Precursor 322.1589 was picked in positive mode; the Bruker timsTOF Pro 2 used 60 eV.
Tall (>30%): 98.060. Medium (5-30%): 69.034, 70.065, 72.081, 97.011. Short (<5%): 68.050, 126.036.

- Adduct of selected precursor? [M+H]+
- Formula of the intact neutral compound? C16H23N3O2S
- What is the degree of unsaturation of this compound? 7
- Elucidated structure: O=C(CN1CCCC1=O)NCC(c1cccs1)N1CCCC1
- Compound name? 2-(2-oxopyrrolidin-1-yl)-N-[2-(pyrrolidin-1-yl)-2-(thiophen-2-yl)ethyl]acetamide
